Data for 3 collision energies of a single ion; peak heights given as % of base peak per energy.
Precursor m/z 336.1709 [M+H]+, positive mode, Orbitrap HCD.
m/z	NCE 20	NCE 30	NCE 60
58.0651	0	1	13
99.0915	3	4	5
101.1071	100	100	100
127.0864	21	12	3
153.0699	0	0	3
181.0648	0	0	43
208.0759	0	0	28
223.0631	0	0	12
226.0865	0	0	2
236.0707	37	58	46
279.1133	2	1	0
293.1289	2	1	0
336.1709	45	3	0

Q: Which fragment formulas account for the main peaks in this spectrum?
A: 236.0707 C15H10NO2+, 208.0759 C14H10NO+, 127.0864 C6H11N2O+, 101.1071 C5H13N2+, 58.0651 C3H8N+
Q: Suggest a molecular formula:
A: C20H21N3O2
Q: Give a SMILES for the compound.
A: c1(Oc2ccc3[nH]c(C(=O)N4CCN(C)CC4)cc3c2)ccccc1
